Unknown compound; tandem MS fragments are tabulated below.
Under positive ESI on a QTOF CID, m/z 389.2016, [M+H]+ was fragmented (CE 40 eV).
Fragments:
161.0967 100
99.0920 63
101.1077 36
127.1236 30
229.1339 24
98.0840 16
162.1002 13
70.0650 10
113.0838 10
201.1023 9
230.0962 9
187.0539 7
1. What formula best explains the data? C20H28N4O2S
2. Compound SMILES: CC(Sc1nnc(-c2ccc(C(C)(C)C)cc2)o1)C(=O)N1CCN(C)CC1
